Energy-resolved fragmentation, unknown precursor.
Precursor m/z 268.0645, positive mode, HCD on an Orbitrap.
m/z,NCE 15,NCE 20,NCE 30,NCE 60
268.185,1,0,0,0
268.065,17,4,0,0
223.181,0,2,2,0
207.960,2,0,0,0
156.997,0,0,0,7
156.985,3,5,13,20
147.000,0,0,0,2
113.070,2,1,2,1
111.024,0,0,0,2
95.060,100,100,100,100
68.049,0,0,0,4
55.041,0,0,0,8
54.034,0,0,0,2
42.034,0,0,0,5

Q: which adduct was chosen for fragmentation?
[M+H]+
Which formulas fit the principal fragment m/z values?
156.985 C7H3ClFO+, 95.060 C5H7N2+
Which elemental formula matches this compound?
C12H11ClFN3O
Structure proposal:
Cn1ccc(CNC(=O)c2ccc(F)cc2Cl)n1
